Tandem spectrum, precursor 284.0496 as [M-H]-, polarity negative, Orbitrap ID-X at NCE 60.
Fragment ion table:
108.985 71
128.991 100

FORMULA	C13H13ClFNO3
PRECURSOR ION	C13H12ClFNO3-
SMILES	O=C(O)C1CCCN(C(=O)c2c(F)cccc2Cl)C1
NAME	1-(2-chloro-6-fluorobenzoyl)piperidine-3-carboxylic acid
